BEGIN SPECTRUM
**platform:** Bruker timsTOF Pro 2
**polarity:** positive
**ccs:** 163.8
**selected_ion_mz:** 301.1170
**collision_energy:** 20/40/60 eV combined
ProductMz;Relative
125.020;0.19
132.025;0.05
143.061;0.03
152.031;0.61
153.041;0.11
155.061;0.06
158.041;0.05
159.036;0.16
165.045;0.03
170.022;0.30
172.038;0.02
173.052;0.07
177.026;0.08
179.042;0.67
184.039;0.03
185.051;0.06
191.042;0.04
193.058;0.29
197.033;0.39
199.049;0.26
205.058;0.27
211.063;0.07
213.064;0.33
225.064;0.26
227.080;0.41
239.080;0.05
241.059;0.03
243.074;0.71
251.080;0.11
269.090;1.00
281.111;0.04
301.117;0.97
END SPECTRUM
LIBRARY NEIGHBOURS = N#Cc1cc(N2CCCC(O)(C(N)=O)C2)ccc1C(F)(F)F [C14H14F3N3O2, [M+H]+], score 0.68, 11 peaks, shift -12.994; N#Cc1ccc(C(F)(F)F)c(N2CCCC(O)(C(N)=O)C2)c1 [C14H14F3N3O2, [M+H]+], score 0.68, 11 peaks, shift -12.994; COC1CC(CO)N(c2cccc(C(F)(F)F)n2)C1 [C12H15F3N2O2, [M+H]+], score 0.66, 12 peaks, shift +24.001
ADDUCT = [M+H]+
FORMULA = C14H15F3N2O2
FRAGMENTS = 269.090 C13H12F3N2O+, 243.074 C11H10F3N2O+, 227.080 C11H10F3N2+, 197.033 C9H4F3N2+, 152.031 C8H4F2N+
NEUTRAL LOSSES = CH4O (methanol) to 269.090
SMILES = COCC1CN(c2cc(C#N)ccc2C(F)(F)F)CCO1
NAME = 3-[2-(methoxymethyl)morpholin-4-yl]-4-(trifluoromethyl)benzonitrile
